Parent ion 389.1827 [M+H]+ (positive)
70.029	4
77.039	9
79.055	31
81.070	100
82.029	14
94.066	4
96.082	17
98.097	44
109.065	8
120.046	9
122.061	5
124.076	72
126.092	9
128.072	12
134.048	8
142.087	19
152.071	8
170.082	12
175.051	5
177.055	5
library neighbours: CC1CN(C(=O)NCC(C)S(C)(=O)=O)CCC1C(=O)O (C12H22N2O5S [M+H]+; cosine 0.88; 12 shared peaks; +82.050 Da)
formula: C19H24N4O5
diagnostic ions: 77.039 = phenyl
groups: carboxylic acid; methoxy; urea; benzene ring; piperidine
smiles: COc1ccccc1-c1noc(C(C)NC(=O)N2CCC(C(=O)O)C(C)C2)n1
instrument: Bruker timsTOF Pro 2
collision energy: 60 eV
ccs: 192.2
